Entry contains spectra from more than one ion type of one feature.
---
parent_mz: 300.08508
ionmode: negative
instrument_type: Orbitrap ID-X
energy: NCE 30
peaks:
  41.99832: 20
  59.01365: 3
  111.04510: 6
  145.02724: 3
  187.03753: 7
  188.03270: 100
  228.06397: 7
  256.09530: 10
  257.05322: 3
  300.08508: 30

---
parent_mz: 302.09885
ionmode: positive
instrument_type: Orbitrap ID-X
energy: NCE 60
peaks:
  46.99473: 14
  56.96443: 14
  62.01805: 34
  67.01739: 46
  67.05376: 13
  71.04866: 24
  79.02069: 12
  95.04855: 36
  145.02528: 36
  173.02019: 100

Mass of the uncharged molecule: 301.0924 from 300.08508 as [M-H]-; 301.0916 from 302.09885 as [M+H]+.
formula	C14H14F3NO3
fragments	from the [M-H]- precursor, 256.09530 C13H13F3NO-, 228.06397 C11H9F3NO-, 188.03270 C8H5F3NO-, 111.04510 C6H7O2-, 41.99832 CNO-
smiles	O=C(O)CC1(NC(=O)c2cccc(C(F)(F)F)c2)CCC1
